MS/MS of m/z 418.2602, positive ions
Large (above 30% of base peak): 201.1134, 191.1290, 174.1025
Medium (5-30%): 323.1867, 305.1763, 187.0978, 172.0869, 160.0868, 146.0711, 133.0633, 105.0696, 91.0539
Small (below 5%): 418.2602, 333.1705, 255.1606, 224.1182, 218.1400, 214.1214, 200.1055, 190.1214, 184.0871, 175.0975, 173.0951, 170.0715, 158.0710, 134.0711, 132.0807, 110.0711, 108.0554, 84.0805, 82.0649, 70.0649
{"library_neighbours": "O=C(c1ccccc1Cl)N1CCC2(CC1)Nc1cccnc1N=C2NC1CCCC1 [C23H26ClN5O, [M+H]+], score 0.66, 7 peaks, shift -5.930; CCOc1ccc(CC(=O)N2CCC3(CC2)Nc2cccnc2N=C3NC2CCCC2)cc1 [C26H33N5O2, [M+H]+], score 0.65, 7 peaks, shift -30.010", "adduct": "[M+H]+", "candidate_formulas": "C25H31N5O (+0.2 ppm), C17H33ClFN9 (-0.5 ppm), C22H32FN5O2 (-2.6 ppm), C23H36N3O2P (-3.8 ppm); 27 CHNOPSFCl formulas within 5 ppm", "formula": "C25H31N5O", "diagnostic_ions": "91.0539 = benzyl/tropylium", "rdbe": "13", "class": "Organoheterocyclic compounds / Piperidines", "smiles": "O=C(CCc1ccccc1)N1CCCC2(C1)Nc1cccnc1N=C2NC1CCCC1", "instrument": "Orbitrap ID-X", "collision_energy": "60% (normalized)"}
